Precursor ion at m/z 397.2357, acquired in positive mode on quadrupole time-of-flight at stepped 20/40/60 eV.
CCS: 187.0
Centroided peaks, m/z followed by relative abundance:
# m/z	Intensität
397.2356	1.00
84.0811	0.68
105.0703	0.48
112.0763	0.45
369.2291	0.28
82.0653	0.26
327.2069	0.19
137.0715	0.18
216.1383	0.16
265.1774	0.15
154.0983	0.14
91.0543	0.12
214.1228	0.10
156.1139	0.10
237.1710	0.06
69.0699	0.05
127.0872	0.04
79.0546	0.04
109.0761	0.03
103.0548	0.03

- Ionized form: [M+H]+
- Give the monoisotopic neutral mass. 396.2274
- Which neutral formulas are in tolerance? C12H30FN10O2P (+2.4 ppm), C21H28N6O2 (+2.6 ppm), C18H32N6O2S (-5.9 ppm); 58 CHNOPSFCl formulas within 10 ppm
- Top-ranked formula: C21H28N6O2
- Ion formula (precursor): C21H29N6O2+
- Substructure-indicative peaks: 91.0543 = benzyl/tropylium; 84.0811 = tetrahydropyridinium (piperidine type)
- Structure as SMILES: O=C(NC1CCN(C(=O)CCc2ccccc2)CC1)C1CCc2nnnn2CC1
